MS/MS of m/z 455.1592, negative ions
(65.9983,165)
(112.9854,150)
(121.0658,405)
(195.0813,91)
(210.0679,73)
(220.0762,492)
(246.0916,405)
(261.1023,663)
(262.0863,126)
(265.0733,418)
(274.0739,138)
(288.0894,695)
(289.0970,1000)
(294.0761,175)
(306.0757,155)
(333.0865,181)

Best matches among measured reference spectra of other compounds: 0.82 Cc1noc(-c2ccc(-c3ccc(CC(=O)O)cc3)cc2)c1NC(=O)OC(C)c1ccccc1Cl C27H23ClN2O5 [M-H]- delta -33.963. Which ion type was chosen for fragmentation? [M-H]-. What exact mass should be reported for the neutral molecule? 456.1685. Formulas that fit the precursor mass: C20H29N2O8P (+0.7 ppm), C18H29ClF3N4O2P (-0.9 ppm), C13H26F2N10O2S2 (+3.3 ppm), C11H30ClFN8O6S (-3.7 ppm), C27H24N2O5 (-4.5 ppm); 128 CHNOPSFCl formulas within 5 ppm. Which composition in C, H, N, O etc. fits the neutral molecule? C27H24N2O5. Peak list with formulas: 289.0970 C18H13N2O2-, 261.1023 C17H13N2O-, 246.0916 C17H12NO-. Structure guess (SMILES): Cc1noc(-c2ccc(-c3ccc(CC(=O)O)cc3)cc2)c1NC(=O)OC(C)c1ccccc1. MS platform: Orbitrap ID-X. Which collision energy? NCE 30%.
